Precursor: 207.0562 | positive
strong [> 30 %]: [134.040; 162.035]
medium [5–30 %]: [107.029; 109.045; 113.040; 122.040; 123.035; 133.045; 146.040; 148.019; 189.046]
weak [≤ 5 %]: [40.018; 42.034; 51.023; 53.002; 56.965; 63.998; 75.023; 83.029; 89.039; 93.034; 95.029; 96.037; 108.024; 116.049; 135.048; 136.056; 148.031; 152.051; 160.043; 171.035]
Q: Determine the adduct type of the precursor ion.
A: [M+H]+
Q: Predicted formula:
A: C10H7FN2O2
Q: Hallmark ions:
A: 109.045 = fluorobenzyl
Q: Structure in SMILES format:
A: c1(F)ccc(-c2[nH]ncc2C(=O)O)cc1
Q: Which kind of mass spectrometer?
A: Orbitrap ID-X
Q: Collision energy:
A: NCE 60%
